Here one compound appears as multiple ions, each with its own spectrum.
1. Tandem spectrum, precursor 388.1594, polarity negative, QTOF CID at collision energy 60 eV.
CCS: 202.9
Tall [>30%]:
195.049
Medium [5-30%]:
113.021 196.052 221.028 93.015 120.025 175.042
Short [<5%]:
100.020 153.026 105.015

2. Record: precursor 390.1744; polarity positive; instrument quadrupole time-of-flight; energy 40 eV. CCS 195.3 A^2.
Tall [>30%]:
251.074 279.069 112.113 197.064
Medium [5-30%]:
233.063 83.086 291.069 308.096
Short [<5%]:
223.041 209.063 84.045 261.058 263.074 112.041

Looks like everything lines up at 389.1667 from 388.1594 as [M-H]-; 389.1671 from 390.1744 as [M+H]+ neutral.
- Formula: C19H21F2N5O2
- Major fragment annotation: from the [M-H]- precursor, 221.028 C9H3F2N4O-; 195.049 C8H5F2N4-; 175.042 C8H4FN4-; 113.021 C6H3F2-; 93.015 C6H2F-
- What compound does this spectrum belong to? 1-cyclohexyl-N-[3-(2,6-difluorophenyl)-1H-1,2,4-triazol-5-yl]-5-oxopyrrolidine-3-carboxamide
- Structure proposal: O=C(Nc1nc(-c2c(F)cccc2F)n[nH]1)C1CC(=O)N(C2CCCCC2)C1
